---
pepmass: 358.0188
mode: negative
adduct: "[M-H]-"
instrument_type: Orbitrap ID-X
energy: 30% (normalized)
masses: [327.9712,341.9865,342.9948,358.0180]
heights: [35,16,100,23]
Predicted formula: C16H14BrN3O2
Class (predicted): Diazanaphthalenes / Benzodiazines
Proposed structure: COc1cc2ncnc(Nc3cccc(Br)c3)c2cc1OC
